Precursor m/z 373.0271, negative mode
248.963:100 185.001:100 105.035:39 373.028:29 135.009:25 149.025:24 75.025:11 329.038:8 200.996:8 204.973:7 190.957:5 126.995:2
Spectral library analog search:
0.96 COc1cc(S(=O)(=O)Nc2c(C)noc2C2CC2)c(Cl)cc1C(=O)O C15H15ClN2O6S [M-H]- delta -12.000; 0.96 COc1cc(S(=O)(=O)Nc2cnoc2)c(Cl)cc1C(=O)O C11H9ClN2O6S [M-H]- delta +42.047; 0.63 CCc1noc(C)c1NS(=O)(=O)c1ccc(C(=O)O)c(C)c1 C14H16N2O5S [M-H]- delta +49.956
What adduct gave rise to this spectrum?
[M-H]-
Neutral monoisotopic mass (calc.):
374.0339
Formula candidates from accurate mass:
C10H18Cl2F2O8 (-0.8 ppm), C21H11FN2S2 (-1.0 ppm), C14H15ClN2O6S (+1.2 ppm), C12H18Cl2FN2O4P (-5.8 ppm), C24H7FN2S (+8.0 ppm); 204 CHNOPSFCl formulas within 10 ppm
Neutral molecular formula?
C14H15ClN2O6S
Key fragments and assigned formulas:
248.963 C8H6ClO5S-; 185.001 C8H6ClO3-; 105.035 C7H5O-
Proposed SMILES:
CCc1onc(C)c1NS(=O)(=O)c1cc(OC)c(C(=O)O)cc1Cl
Which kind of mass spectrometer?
Bruker timsTOF Pro 2
Which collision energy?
stepped 20/40/60 eV
CCS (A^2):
174.6
